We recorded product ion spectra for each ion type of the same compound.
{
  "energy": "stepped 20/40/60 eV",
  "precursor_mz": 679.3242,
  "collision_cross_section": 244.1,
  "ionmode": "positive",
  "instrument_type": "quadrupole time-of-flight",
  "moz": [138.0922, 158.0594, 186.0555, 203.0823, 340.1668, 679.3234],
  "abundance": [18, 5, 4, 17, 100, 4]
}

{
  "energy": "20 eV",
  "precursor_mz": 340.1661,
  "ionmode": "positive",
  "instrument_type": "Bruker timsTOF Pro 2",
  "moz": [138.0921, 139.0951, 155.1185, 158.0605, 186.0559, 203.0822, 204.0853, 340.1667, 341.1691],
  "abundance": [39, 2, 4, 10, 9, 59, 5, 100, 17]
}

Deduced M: 339.1585 from 679.3242 as [2M+H]+, 339.1588 from 340.1661 as [M+H]+.
Question: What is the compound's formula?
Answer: C19H21N3O3
Question: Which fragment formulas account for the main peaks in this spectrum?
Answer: from the [M+H]+ precursor, 203.0822 C11H11N2O2+; 186.0559 C11H8NO2+; 158.0605 C10H8NO+; 155.1185 C8H15N2O+; 138.0921 C8H12NO+
Question: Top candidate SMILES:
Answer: [nH]1c(CC(=O)NC23CCCCC2NC(=O)C3)cc2ccccc2c1=O
